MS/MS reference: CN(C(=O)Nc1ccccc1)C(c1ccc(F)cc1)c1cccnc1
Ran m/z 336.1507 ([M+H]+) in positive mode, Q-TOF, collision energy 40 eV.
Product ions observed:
80.050 43
136.056 28
138.072 31
186.072 97
187.080 100
188.087 78
202.091 23
217.114 25
CCS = 186.4
